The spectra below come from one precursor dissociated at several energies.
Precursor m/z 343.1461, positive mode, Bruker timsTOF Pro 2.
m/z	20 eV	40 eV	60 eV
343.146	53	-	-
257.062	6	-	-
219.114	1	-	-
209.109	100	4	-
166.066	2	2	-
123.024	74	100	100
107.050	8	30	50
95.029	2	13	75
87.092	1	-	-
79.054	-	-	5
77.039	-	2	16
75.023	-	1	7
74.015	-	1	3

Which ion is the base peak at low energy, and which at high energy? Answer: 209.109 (C11H14FN2O+) and 123.024 (C7H4FO+), respectively.
Ion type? [M+H]+. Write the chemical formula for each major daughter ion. 209.109 C11H14FN2O+; 123.024 C7H4FO+; 107.050 C7H7O+; 95.029 C6H4F+; 77.039 C6H5+. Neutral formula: C19H19FN2O3. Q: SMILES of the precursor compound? O=C(Cc1cccc(O)c1)N1CCN(C(=O)c2ccc(F)cc2)CC1.
